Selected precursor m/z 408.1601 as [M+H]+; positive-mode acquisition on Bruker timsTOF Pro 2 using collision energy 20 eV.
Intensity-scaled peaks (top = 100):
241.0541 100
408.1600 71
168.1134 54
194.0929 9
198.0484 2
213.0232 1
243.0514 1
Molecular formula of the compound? C19H23ClFN5O2. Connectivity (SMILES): Cc1noc(C2CCN(C(=O)NC3CCN(c4ccc(Cl)c(F)c4)C3)CC2)n1.
